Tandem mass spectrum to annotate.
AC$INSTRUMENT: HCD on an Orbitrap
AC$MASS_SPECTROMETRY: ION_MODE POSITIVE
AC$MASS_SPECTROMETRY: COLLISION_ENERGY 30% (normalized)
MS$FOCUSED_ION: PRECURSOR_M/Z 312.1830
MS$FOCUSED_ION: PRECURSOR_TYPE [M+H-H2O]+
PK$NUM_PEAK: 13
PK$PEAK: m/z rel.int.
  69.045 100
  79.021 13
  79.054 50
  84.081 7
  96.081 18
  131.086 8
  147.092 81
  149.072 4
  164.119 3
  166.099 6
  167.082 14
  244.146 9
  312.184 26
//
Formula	C17H23N5O2
Smiles	O=C(NC1CC(Cn2cccn2)CC1O)c1[nH]ncc1C1CCC1
